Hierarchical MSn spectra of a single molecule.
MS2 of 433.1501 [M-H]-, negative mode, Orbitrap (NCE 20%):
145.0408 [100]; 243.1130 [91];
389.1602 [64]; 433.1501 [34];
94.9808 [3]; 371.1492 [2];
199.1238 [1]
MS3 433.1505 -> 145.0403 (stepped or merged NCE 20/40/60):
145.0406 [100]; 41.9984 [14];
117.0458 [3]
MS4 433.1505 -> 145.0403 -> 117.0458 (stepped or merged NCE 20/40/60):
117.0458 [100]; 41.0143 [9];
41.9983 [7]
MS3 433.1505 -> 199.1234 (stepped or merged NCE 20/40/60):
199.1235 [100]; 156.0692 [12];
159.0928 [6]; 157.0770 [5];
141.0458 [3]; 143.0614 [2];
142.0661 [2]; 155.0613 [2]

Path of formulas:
C23H21N4O5- -(C15H16N2O4)-> C8H5N2O- -(CO)-> C7H5N2-
C23H21N4O5- -(C10H6N2O5)-> C13H15N2-
{"formula": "C23H22N4O5", "smiles": "c12ccccc1N1C(=O)C(C)(C)NC1C2(O)CC(C(=O)O)n1cnc2ccccc2c1=O", "name": "Tryptoquivaline Q"}
